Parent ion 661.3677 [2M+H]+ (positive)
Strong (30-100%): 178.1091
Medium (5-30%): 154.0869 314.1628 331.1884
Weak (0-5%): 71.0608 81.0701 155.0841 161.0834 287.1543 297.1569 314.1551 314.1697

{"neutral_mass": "330.1804", "formula": "C16H22N6O2", "smiles": "CCC1CC(C(=O)Nc2cn(C)nc2-c2cnn(C)c2)CC(=O)N1", "name": "rac-(2R,4S)-N-{1,1'-dimethyl-1H,1'H-[3,4'-bipyrazol]-4-yl}-2-ethyl-6-oxopiperidine-4-carboxamide", "instrument": "Bruker timsTOF Pro 2", "collision_energy": "60 eV", "ccs": "246.9"}
